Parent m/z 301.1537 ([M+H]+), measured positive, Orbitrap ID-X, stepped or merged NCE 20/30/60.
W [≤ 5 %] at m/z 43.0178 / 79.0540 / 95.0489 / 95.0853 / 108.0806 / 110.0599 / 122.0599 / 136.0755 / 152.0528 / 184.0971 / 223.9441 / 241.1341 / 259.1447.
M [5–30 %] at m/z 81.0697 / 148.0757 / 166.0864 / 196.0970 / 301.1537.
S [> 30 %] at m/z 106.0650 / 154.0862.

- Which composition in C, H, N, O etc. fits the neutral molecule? C17H20N2O3
- Output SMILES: CC(=O)N(CN1C(=O)C2CCCCC2C1=O)c1ccccc1
